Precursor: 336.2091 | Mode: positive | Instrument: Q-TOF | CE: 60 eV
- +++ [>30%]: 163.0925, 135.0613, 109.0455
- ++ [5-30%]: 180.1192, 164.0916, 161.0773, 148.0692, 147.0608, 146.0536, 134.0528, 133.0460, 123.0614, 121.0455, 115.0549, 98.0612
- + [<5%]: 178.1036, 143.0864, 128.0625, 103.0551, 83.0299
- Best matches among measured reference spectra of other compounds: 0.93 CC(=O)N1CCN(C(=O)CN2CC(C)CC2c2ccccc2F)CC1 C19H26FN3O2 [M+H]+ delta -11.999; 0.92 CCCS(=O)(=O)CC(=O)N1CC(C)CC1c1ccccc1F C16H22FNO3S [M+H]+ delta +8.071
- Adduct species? [M+H]+
- Anyone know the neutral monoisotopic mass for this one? 335.2009
- Based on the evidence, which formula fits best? C18H26FN3O2
- IHD? 7
- What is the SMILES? CNC(=O)C(C)(C)CNC(=O)N1CCC(c2cccc(F)c2)CC1
